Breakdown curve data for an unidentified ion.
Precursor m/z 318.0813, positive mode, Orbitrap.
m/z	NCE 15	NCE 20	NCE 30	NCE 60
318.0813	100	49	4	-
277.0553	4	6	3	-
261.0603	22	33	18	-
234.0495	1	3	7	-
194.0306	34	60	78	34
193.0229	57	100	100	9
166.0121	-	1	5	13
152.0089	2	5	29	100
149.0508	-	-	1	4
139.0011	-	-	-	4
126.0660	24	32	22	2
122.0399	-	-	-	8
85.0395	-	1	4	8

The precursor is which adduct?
[M+H]+
Exercise: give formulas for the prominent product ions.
194.0306 C9H7FN2S+; 193.0229 C9H6FN2S+; 126.0660 C5H8N3O+
What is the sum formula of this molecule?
C14H12FN5OS
Which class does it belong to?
Azoles / Thiazoles
Propose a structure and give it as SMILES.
CC(=NNc1nc(-c2ccc(F)cc2)cs1)c1nonc1C
Compound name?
N-[4-(4-Fluoro-phenyl)-3H-thiazol-2-ylidene]-N'-[1-(4-methyl-furazan-3-yl)-ethylidene]-hydrazine
